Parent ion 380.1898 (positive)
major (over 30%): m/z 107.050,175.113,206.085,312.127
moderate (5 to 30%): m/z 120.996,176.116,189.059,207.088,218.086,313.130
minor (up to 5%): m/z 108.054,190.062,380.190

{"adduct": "[M+H]+", "formula": "C20H29NO4S", "precursor_ion": "C20H30NO4S+", "smiles": "O=C(CCS(=O)(=O)C1CCCC1)NCc1ccccc1OC1CCCC1", "instrument": "Bruker timsTOF Pro 2", "collision_energy": "20 eV", "ccs": "274.4"}
